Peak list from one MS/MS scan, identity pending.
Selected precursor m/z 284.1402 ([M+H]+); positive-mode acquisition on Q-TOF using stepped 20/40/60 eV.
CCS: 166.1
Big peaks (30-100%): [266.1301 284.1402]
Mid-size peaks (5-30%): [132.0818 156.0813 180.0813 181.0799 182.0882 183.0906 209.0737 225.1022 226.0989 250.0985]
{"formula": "C16H17N3O2", "smiles": "COc1cc(C(=O)N2c3ccccc3CC2(C)C)ncn1"}
